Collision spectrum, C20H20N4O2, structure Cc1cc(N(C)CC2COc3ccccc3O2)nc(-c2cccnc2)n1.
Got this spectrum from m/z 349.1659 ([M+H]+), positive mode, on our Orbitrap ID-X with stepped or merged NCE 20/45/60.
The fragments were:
241.1449 / 100 C14H17N4+; 349.1658 / 61 C20H21N4O2+; 199.0978 / 31 C11H11N4+; 239.1293 / 10 C14H15N4+; 171.0791 / 9 C10H9N3+; 145.0759 / 6 C9H9N2+; 200.1187 / 5; 170.0714 / 4 C10H8N3+; 225.1137 / 4 C13H13N4+; 201.1135 / 4 C11H13N4+; 200.1038 / 4; 96.0806 / 4
